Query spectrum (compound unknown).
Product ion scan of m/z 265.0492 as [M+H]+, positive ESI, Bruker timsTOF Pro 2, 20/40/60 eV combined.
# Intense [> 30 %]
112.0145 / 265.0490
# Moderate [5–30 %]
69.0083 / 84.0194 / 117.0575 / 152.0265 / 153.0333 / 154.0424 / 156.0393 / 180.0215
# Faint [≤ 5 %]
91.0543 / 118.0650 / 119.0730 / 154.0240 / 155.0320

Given [M+H]+, one obtains M = 265.0492 - 1.0073 = 264.0419 Da.
10 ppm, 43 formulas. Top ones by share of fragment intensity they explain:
C7H10FN4O4P -1.7 ppm, 79%
C11H9ClN4O2 +2.0 ppm, 93%
C8H10ClFN4O3 -2.4 ppm, 93%
C10H9N4O3P +2.6 ppm, 75%
C9H8N6O2S -3.9 ppm, 75%
Tied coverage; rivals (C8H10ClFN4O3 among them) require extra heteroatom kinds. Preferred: C11H9ClN4O2, +2.0 ppm, RDBE 9.
My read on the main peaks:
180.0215 C9H7ClNO+, loss of C2H3N3O
154.0424 C8H9ClN+, loss of C3HN3O2
152.0265 C8H7ClN+, loss of C3H3N3O2
119.0730 C8H9N+, loss of C3HClN3O2
118.0650 C8H8N+, loss of C3H2ClN3O2
117.0575 C8H7N+, loss of C3H3ClN3O2
112.0145 C3H2N3O2+, loss of C8H8ClN
84.0194 C2H2N3O+, loss of C9H8ClNO
69.0083 C2HN2O+, loss of C9H9ClN2O
Structural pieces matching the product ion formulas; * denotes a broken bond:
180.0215 *C(=O)N1CCc2c(Cl)cccc21
154.0424 *N1CCc2c(Cl)cccc21
152.0265 *N1CCc2c(Cl)cccc21
119.0730 *c1cccc2c1CCN2*
Note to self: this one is O=C(c1nc(=O)[nH][nH]1)N1CCc2c(Cl)cccc21, C11H9ClN4O2.
